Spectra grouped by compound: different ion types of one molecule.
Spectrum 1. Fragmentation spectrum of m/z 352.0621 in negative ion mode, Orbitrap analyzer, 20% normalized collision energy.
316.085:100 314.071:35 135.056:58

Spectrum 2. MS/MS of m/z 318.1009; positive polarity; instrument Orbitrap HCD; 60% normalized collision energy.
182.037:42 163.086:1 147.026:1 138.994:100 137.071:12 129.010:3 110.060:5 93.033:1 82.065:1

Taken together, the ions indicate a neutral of 317.0927 from 352.0621 as [M+Cl]-; 317.0936 from 318.1009 as [M+H]+.
1. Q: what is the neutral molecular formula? C16H16ClN3O2
2. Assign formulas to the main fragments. from the [M+Cl]- precursor, 316.085 C16H15ClN3O2-, 135.056 C7H7N2O-
3. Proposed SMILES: O=C(NCCn1cnc(C2CC2)cc1=O)c1ccc(Cl)cc1
